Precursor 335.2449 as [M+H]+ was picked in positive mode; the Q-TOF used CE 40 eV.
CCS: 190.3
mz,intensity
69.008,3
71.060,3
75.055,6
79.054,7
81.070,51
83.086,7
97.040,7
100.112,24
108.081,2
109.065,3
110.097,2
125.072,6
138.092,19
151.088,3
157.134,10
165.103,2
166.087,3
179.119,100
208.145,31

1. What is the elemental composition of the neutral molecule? C18H30N4O2
2. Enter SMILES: CCc1noc(C2CCC(NCC(=O)NC3CCCCC3)CC2)n1
3. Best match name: N-cyclohexyl-2-{[4-(3-ethyl-1,2,4-oxadiazol-5-yl)cyclohexyl]amino}acetamide
